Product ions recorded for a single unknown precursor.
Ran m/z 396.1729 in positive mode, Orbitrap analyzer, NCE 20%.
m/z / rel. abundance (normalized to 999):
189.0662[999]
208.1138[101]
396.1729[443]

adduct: [M+H]+
neutral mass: 395.1645
fragments: 208.1138 C12H15FNO+, 189.0662 C10H9N2O2+
formula: C22H22FN3O3
smiles: O=C(c1ccc(F)cc1)C1CCN(CCn2c(=O)[nH]c3ccccc3c2=O)CC1
name: Ketanserin
